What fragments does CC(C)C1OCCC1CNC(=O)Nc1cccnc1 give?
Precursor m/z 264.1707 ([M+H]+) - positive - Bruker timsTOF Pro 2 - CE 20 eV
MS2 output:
BIG PEAKS [above 30% of base peak] at m/z 121.040 264.172.
MID-SIZE PEAKS [5-30%] at m/z 95.061 109.102 127.112 138.067 144.139 150.067.
